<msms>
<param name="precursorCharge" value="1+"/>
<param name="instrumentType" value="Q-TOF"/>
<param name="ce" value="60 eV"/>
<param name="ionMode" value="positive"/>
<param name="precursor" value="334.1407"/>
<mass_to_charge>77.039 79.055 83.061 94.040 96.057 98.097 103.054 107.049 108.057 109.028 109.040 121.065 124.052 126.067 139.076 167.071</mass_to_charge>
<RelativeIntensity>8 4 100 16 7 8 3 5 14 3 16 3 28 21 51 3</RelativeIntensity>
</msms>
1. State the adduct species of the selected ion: [M+H]+
2. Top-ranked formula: C16H19N3O5
3. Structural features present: carboxylic acid; amide; methoxy; benzene ring; pyrazole
4. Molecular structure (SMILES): COc1ccc(C(CC(=O)O)NC(=O)c2ccnn2C)cc1OC
